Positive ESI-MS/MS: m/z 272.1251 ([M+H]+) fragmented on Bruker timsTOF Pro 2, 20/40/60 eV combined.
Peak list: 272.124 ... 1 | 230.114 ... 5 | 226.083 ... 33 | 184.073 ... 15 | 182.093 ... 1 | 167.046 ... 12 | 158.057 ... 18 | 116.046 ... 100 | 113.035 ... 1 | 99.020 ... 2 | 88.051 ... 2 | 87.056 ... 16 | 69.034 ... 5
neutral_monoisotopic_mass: 271.1168
Anyone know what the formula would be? C11H17N3O5
Functional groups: amide
Top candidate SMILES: CCOC1COCC1NC(=O)Cn1nc(C)oc1=O
